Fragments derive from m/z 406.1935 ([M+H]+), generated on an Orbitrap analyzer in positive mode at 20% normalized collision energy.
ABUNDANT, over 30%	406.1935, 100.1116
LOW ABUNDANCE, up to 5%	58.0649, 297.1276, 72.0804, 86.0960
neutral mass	405.1859
formula	C26H28ClNO
groups	tertiary amine; benzene ring
name	Enclomiphene
smiles	ClC(=C(c1ccccc1)c1ccc(OCCN(CC)CC)cc1)c1ccccc1
